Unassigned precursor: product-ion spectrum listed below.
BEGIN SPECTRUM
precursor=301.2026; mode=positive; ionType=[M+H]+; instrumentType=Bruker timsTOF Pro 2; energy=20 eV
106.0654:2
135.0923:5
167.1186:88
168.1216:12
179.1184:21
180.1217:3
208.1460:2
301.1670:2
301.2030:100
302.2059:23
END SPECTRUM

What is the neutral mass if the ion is [M+H]+? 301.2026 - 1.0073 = 300.1953 Da.
10 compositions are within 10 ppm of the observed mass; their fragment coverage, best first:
C17H24N4O +1.0 ppm, 76%
C14H25FN4O2 -2.8 ppm, 76%
C15H29N2O2P -4.5 ppm, 76%
C16H29ClN2O -5.1 ppm, 58%
Parsimony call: C17H24N4O (+1.0 ppm, RDBE 8) beats C14H25FN4O2, which covers the fragments equally but needs more heteroatom kinds.
Which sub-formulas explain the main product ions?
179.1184 C10H15N2O+, loss of C7H10N2
167.1186 C9H15N2O+, loss of C8H10N2
135.0923 C8H11N2+, loss of C9H14N2O
Identified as Cn1ccnc1C1OCCCC1CNCCc1cccnc1 (molecular formula C17H24N4O).
Note: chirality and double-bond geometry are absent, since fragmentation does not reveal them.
